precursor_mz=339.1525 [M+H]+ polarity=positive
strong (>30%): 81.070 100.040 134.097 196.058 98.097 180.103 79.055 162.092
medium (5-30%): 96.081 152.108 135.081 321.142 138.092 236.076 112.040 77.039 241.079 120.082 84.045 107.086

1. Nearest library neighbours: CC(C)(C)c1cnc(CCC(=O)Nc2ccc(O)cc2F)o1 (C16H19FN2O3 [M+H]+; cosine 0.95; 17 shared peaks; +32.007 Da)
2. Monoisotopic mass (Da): 338.1442
3. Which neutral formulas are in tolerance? C16H25ClF2O3 (-2.4 ppm), C17H20F2N2O3 (+3.0 ppm), C21H23O2P (+4.9 ppm), C12H20F6N2O2 (+6.9 ppm), C14H22ClF3N4 (-9.7 ppm); 51 CHNOPSFCl formulas within 10 ppm
4. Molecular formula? C17H20F2N2O3
5. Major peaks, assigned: 321.142 C17H19F2N2O2+, 236.076 C12H10F2N2O+, 196.058 C10H8F2NO+, 98.097 C6H12N+, 96.081 C6H10N+, 84.045 C4H6NO+
6. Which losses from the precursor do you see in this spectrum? H2O (water) to 321.142
7. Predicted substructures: amide; benzene ring
8. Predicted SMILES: CC(C)(C)c1cnc(CCC(=O)Nc2ccc(OC(F)F)cc2)o1
9. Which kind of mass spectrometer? Bruker timsTOF Pro 2
10. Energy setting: 40 eV
11. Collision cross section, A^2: 189.5
